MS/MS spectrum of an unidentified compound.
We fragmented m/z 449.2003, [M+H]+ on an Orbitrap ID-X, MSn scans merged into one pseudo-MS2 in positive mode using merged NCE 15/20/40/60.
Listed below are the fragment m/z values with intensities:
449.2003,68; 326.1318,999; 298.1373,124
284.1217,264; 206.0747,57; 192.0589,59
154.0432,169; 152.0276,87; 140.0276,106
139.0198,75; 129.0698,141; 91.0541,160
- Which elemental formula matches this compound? C25H28N4O2S
- Predicted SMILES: COc1ccccc1NC(=O)CSc1nccnc1N1CCC(Cc2ccccc2)CC1
